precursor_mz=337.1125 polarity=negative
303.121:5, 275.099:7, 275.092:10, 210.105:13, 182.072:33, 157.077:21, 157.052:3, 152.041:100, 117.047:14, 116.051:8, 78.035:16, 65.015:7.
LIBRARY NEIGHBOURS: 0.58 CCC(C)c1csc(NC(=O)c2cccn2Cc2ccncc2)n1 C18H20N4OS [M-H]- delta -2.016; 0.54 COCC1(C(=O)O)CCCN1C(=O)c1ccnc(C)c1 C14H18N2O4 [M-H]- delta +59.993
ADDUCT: [M-H]-
NEUTRAL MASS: 338.1201
FORMULA: C18H18N4OS
SMILES: O=C(Nc1nc2c(s1)CCCC2)c1cccn1Cc1ccncc1
INSTRUMENT: Bruker timsTOF Pro 2
COLLISION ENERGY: 60 eV
CCS: 185.0
